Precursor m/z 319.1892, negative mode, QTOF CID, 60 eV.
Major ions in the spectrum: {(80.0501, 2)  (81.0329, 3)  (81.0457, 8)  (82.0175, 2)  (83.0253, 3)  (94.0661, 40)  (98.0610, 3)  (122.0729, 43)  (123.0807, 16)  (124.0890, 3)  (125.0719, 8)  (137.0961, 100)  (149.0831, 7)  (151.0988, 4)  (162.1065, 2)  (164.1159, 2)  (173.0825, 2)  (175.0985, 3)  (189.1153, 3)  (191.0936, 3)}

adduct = [M-H]-
formula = C15H24N6O2
smiles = Cc1nnc(C2CN(Cc3n[nH]c(C(C)(C)C)n3)CC(C)O2)o1
